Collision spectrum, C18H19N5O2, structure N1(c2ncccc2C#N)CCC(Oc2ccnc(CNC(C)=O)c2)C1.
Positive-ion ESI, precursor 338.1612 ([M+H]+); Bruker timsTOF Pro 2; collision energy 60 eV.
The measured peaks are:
**30-100%** 155.0615 [C10H7N2+] 125.0720 [C6H9N2O+] 108.0450 [C6H6NO+] 103.0298 [C6H3N2+]
**5-30%** 172.0880 [C10H10N3+] 170.0729 [C10H8N3+] 157.0642 145.0764 [C9H9N2+] 144.0589 [C10H8O+] 132.0574 [C7H6N3+] 128.0507 [C9H6N+] 120.0567 [C6H6N3+] 105.0460 [C6H5N2+] 93.0451 [C5H5N2+]
Ion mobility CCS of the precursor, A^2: 178.8
